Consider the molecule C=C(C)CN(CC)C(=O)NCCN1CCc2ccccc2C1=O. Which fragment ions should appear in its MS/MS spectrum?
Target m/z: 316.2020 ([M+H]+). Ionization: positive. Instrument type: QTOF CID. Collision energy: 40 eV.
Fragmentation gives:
mz[174.0920]=1000
mz[100.1127]=92
mz[130.0658]=89
mz[217.0979]=77
mz[146.0605]=59
mz[126.0919]=51
mz[131.0498]=51
mz[98.0605]=39
mz[173.1082]=29
mz[105.0703]=24
mz[129.0706]=24
mz[133.0654]=24
CCS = 178.8
